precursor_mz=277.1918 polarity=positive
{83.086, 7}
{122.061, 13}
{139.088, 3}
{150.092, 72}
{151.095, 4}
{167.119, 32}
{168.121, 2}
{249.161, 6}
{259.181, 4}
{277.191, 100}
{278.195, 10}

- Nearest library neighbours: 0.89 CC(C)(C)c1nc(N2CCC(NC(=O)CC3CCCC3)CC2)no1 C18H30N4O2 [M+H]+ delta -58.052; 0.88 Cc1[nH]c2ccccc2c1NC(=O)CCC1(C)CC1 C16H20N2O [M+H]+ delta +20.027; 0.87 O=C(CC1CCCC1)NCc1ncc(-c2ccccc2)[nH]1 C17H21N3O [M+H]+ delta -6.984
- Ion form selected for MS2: [M+H]+
- Neutral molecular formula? C16H24N2O2
- Note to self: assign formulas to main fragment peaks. 167.119 C9H15N2O+; 150.092 C9H12NO+; 122.061 C7H8NO+
- What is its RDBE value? 6
- SMILES: C=C(C)CC(C)C(=O)NCCc1cccc(OCC)n1
- Instrument: Bruker timsTOF Pro 2
- Collision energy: 20 eV
